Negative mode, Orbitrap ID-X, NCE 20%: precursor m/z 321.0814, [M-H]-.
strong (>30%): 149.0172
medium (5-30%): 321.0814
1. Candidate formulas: C17H14N4OS (-0.5 ppm), C18H20Cl2O (-1.4 ppm), C13H17ClF2N2O3 (-2.8 ppm); 35 CHNOPSFCl formulas within 5 ppm
2. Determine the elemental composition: C17H14N4OS
3. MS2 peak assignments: 149.0172 C7H5N2S-
4. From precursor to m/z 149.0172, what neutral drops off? C10H8N2O
5. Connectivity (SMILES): N#Cc1cccc(C(=O)NCCn2ccc(-c3cccs3)n2)c1
